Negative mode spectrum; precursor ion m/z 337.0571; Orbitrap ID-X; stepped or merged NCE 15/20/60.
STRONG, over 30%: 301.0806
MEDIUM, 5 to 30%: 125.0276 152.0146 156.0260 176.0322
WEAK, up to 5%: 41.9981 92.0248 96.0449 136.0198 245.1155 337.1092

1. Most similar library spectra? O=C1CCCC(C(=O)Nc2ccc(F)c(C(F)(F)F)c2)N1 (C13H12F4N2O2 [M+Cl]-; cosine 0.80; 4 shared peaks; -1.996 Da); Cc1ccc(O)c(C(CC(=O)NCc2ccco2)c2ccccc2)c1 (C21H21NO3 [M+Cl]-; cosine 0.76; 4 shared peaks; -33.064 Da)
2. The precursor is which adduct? [M+Cl]-
3. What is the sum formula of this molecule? C13H13F3N2O3
4. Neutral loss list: ClH (hydrogen chloride) to 301.0806
5. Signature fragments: 41.9981 = cyanate
6. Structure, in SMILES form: O=C1CCCC(C(=O)Nc2ccc(OC(F)F)c(F)c2)N1
